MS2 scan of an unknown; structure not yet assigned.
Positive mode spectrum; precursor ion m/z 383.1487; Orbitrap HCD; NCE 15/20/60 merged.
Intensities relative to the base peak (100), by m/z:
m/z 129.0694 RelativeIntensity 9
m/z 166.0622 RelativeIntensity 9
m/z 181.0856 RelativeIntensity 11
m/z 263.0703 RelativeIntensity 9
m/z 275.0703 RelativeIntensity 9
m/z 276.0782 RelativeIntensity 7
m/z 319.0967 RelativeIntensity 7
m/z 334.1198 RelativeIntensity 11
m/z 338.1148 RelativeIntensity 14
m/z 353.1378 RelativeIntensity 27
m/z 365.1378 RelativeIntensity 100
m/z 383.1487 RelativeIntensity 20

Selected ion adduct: [M+H-2H2O]+
Elemental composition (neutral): C22H26O8
Which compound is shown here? Picropodophyllol
In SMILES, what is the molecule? O1COc2cc3c(cc21)C(O)C(CO)C(CO)C3c1cc(OC)c(OC)c(OC)c1
